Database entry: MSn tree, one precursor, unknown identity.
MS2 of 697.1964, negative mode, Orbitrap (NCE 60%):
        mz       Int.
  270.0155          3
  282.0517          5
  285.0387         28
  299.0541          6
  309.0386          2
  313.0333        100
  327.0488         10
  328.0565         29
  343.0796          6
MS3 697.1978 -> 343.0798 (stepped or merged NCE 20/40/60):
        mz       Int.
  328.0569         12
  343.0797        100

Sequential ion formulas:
C31H37O18- -(C13H22O11)-> C18H15O7-
Question: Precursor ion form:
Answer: [M+HCOO]-
Question: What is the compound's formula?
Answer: C30H36O16
Question: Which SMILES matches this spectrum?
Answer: COc1cc(-c2cc(=O)c3c(O)cc(OC4OC(COC5OC(C)C(O)C(O)C5O)C(O)C(O)C4O)cc3o2)cc(OC)c1OC
